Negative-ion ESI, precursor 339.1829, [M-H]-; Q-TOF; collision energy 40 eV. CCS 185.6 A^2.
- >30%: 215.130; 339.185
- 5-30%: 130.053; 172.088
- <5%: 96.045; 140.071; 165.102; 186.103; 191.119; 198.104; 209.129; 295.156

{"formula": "C19H24N4O2", "smiles": "[nH]1c(CN2CCN(C(=O)C3CC4CCC3O4)CC2)nc2ccccc12"}
